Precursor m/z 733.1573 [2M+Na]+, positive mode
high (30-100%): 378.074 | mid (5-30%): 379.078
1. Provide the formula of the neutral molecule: C14H17N3O6S
2. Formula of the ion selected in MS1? C28H34N6NaO12S2+
3. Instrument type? Bruker timsTOF Pro 2
4. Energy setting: 40 eV
5. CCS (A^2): 251.3
